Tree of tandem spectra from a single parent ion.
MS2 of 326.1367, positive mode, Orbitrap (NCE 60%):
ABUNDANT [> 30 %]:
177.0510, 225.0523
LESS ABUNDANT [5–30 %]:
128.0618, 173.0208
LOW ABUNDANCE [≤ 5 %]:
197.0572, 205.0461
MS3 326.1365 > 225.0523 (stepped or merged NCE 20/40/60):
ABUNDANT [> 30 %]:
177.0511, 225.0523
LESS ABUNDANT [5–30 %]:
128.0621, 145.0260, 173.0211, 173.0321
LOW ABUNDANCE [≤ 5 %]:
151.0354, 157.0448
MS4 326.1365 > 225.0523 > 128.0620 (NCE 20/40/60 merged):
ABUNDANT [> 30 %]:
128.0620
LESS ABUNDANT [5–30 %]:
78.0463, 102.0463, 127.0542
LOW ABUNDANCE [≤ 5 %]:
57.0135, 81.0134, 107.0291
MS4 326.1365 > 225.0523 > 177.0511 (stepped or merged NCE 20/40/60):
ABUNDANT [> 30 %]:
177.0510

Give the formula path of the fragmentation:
C17H19F3NO2+ -(C5H11NO)-> C12H8F3O+ -(C2F3O)-> C10H8+
C17H19F3NO2+ -(C5H11NO)-> C12H8F3O+ -(CHFO)-> C11H7F2+
- What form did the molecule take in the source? [M+H]+
- Molecular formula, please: C17H18F3NO2
- Give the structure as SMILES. FC(F)(F)c1cccc(-c2ccc(CNCC3CCCO3)o2)c1
